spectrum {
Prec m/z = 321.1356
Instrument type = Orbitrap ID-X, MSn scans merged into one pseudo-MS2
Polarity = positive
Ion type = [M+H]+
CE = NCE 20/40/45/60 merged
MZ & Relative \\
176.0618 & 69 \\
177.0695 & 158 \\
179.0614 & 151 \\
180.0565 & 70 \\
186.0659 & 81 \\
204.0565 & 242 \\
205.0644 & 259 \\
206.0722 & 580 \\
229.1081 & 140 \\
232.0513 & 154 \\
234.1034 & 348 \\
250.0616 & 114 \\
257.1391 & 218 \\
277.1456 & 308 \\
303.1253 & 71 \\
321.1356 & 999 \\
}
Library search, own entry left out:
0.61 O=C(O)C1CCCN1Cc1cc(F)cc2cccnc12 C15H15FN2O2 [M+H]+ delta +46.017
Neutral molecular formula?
C15H17FN4O3
Annotated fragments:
277.1456 C14H18FN4O+; 257.1391 C14H17N4O+; 234.1034 C12H13FN3O+; 206.0722 C10H9FN3O+; 204.0565 C10H7FN3O+
Top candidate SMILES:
CCn1cc(C(=O)O)c(=O)c2cc(F)c(N3CCNCC3)nc21
What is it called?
enoxacin
